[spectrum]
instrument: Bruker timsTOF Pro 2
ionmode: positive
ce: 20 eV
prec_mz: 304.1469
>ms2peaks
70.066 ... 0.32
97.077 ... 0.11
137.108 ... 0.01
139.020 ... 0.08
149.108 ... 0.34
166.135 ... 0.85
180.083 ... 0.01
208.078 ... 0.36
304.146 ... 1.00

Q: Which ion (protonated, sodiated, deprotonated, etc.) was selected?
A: [M+H]+
Q: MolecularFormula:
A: C16H18FN3O2
Q: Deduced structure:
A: Cc1c(C2CCCN2C(=O)c2cc(F)ccc2O)cnn1C
